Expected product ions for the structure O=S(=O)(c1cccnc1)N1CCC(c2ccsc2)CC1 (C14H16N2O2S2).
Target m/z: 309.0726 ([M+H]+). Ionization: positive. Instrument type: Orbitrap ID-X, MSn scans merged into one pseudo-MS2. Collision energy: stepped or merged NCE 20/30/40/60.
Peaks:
m/z | norm. int.
166.0685 | 100
56.0494 | 85
309.0728 | 72
80.0492 | 24
144.0114 | 13
96.0441 | 11
79.0413 | 8
53.0384 | 6
95.0363 | 4
68.0492 | 4
78.0336 | 3
170.9554 | 3
225.0693 | 2
